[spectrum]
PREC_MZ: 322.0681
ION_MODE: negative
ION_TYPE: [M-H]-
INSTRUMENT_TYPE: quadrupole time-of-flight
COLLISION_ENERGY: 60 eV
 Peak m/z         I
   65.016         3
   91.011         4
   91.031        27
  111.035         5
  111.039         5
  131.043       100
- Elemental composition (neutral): C11H15F2N3O4S
- Candidate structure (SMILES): O=C(O)C1CCCCN1S(=O)(=O)c1cnn(CC(F)F)c1
- Name: 1-{[1-(2,2-difluoroethyl)-1H-pyrazol-4-yl]sulfonyl}piperidine-2-carboxylic acid
